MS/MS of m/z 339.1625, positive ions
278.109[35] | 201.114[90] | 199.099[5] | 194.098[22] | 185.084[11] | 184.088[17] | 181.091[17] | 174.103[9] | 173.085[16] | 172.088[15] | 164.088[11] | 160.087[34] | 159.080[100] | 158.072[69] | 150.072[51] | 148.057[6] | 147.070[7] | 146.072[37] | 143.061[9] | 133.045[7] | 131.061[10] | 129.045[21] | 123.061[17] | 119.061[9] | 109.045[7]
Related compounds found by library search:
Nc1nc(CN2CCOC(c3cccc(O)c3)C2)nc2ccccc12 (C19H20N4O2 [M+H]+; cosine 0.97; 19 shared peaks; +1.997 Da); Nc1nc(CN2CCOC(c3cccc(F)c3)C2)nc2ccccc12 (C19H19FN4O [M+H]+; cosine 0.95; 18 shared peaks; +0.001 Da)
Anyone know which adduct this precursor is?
[M+H]+
Possible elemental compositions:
C19H19FN4O (+2.8 ppm), C15H27FO5S (-3.3 ppm), C14H25F2N2O3P (-5.5 ppm), C16H25F3O2S (+7.4 ppm); 47 CHNOPSFCl formulas within 10 ppm
Provide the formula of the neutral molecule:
C19H19FN4O
What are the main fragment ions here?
278.109 C17H13FN3+, 194.098 C11H13FNO+, 160.087 C9H10N3+, 159.080 C11H11O+, 150.072 C9H9FN+
Note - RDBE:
12
Groups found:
tertiary amine; benzene ring; morpholine; pyrimidine; aryl fluoride
Write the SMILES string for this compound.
Nc1nc(CN2CCOC(c3ccc(F)cc3)C2)nc2ccccc12
MS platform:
Bruker timsTOF Pro 2
Collision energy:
40 eV
CCS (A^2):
181.8
